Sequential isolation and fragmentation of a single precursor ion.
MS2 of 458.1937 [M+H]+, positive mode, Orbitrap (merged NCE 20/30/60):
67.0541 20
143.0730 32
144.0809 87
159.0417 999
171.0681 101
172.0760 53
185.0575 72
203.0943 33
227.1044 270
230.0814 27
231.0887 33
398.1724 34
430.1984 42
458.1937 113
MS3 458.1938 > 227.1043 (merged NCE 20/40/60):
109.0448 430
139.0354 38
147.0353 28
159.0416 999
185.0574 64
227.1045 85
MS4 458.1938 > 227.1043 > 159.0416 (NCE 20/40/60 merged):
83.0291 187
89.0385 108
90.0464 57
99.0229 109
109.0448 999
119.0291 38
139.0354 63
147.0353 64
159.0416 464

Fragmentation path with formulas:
C26H27F3NO3+ -(C13H13NO3)-> C13H14F3+ -(C5H8)-> C8H6F3+
MolecularFormula: C26H26F3NO3
Assigned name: Etrasimod
Any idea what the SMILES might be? O=C(O)CC1CCc2c1[nH]c1ccc(OCc3ccc(C4CCCC4)c(C(F)(F)F)c3)cc21
